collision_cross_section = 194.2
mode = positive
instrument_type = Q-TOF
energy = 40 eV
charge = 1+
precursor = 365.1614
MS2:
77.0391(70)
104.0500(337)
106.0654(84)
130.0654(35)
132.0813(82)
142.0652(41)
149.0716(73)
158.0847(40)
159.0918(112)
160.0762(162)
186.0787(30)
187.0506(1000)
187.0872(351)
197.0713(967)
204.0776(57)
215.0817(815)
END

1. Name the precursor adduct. [M+H]+
2. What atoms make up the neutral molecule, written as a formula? C20H20N4O3
3. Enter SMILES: CCOc1cn(-c2ccccc2)nc1C(=O)N1CCOc2ncc(C)cc21
